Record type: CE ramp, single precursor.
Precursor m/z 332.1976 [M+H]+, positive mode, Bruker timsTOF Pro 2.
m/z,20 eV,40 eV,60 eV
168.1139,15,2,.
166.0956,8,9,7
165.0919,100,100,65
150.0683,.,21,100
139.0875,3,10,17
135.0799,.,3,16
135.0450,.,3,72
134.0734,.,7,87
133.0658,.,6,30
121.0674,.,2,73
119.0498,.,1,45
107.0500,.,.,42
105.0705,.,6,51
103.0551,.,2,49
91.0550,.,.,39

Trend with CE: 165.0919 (C10H13O2+) dominant early, 150.0683 (C7H8N3O+) dominant late.
Formula	C18H25N3O3
Smiles	COc1ccc(C(C)NCC2CCOC2c2ncc[nH]2)cc1OC
Name	[1-(3,4-dimethoxyphenyl)ethyl]({[(2R,3S)-2-(1H-imidazol-2-yl)oxolan-3-yl]methyl})amine
